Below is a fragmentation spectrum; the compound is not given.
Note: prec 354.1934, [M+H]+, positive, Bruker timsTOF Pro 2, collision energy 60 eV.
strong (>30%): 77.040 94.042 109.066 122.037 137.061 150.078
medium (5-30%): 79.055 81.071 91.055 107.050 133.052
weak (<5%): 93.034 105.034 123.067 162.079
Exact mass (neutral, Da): 353.1852
Formula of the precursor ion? C19H24N5O2+
What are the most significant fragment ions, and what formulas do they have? 150.078 C6H8N5+, 137.061 C8H9O2+, 109.066 C7H9O+, 91.055 C7H7+, 77.040 C6H5+
Which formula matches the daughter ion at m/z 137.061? C8H9O2+
If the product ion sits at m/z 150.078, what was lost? C13H16O2
What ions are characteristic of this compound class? 91.055 = benzyl/tropylium; 77.040 = phenyl
Which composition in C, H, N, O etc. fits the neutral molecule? C19H23N5O2
Calculate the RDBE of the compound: 11
Substructure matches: methoxy; aniline nitrogen; benzene ring; pyrazole; pyrimidine
Please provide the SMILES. COc1cccc(CNc2ncnc3c2cnn3C)c1OC1CCCC1
